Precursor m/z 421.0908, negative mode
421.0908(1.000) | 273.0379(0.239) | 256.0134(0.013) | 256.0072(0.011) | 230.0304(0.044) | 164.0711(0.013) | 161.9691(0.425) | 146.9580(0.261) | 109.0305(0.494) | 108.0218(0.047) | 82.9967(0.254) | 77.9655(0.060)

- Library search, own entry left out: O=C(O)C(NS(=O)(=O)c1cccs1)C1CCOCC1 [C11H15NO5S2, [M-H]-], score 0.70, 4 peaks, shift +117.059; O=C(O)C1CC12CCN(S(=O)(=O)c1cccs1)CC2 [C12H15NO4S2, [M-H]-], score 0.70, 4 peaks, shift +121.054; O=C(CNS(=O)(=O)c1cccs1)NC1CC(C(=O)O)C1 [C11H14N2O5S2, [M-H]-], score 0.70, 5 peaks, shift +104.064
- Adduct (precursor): [M-H]-
- Elemental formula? C19H22N2O5S2
- Peak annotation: 161.9691 C4H4NO2S2-, 146.9580 C4H3O2S2-, 109.0305 C6H5O2-, 82.9967 C4H3S-, 77.9655 NO2S-
- Proposed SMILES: O=C(NCC1COc2ccccc2O1)C1CCN(S(=O)(=O)c2cccs2)CC1
- MS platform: Bruker timsTOF Pro 2
- Collision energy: 20/40/60 eV combined
- Collision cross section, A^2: 193.3
